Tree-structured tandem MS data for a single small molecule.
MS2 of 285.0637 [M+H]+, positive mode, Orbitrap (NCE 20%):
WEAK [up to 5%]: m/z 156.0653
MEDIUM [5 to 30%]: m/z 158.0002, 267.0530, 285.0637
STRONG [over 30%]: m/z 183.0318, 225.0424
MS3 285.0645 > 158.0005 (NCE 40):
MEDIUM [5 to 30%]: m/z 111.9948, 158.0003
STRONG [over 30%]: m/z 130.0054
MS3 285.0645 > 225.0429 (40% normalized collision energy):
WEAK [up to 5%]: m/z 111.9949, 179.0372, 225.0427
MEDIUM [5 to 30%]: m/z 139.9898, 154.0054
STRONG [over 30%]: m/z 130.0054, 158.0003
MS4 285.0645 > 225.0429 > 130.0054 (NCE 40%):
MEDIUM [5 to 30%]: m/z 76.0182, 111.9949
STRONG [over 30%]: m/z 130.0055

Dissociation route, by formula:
C12H14ClN2O4+ -(C2H4O2)-> C10H10ClN2O2+
FORMULA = C12H13ClN2O4
SMILES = O=C(O)CC1COCCN1C(=O)c1ccc(Cl)cn1
